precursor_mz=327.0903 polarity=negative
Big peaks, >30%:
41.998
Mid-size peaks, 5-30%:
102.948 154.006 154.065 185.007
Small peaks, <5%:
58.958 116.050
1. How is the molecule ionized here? [M-H]-
2. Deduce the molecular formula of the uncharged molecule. C18H17ClN2O2
3. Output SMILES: O=C(NC(CO)Cc1c[nH]c2ccccc12)c1ccc(Cl)cc1
4. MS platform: Orbitrap ID-X
5. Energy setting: NCE 60
